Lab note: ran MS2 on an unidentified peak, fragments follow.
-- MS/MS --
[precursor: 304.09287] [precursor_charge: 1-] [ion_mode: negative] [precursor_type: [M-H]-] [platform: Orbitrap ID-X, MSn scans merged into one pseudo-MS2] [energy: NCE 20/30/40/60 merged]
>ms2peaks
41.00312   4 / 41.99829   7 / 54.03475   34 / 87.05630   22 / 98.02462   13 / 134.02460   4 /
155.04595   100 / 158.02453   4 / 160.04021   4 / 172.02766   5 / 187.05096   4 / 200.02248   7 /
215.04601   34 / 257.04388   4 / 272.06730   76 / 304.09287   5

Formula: C14H15N3O5
Smiles: COC(=O)Nc1cccc(Oc2cc(=O)n(C)c(=O)n2C)c1
